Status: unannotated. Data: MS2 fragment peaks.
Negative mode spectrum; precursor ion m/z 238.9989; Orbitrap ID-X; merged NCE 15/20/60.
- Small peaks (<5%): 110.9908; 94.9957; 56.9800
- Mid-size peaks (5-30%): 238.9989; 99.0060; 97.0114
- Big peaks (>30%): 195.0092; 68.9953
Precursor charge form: [M-H]-. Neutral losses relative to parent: CO2 (carbon dioxide) to 195.0092. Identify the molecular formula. C8H7F3O3S. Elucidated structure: O=C(O)c1ccc(COCC(F)(F)F)s1.
